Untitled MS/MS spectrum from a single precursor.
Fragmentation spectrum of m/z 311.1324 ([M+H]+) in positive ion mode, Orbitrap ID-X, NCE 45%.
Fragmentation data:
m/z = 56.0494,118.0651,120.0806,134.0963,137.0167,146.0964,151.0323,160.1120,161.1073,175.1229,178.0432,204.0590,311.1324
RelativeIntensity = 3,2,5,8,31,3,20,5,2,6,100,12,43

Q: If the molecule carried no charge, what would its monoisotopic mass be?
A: 310.1252
Q: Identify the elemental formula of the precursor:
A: C17H19N4S+
Q: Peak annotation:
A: 204.0590 C10H10N3S+; 178.0432 C8H8N3S+; 175.1229 C11H15N2+; 160.1120 C11H14N+; 146.0964 C10H12N+; 137.0167 C6H5N2S+; 134.0963 C9H12N+; 120.0806 C8H10N+
Q: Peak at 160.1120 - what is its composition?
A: C11H14N+
Q: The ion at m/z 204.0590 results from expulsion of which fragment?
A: C7H9N
Q: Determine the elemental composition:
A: C17H18N4S
Q: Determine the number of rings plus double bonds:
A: 11
Q: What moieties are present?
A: aniline nitrogen; benzene ring; piperazine; thiophene; pyrimidine
Q: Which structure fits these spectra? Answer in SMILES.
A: n1cnc2ccsc2c1N1CCN(c2cccc(C)c2)CC1
